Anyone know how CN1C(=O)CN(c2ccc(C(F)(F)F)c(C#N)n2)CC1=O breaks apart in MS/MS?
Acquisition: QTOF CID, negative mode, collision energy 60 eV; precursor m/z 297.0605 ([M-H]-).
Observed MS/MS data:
74.004: 100 | 112.006: 53
131.004: 51 | 138.009: 44
150.003: 54 | 151.012: 57
157.008: 49 | 177.017: 49
